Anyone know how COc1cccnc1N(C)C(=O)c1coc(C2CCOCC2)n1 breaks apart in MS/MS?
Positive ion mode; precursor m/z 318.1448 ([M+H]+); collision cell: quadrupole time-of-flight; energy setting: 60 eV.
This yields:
# Tall, over 30%
77.0388, 79.0543, 94.0652 [C6H8N+], 106.0652 [C7H8N+], 122.0605 [C7H8NO+], 162.0665, 163.0511 [C8H7N2O2+], 164.0582 [C8H8N2O2+]
CCS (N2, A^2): 176.0
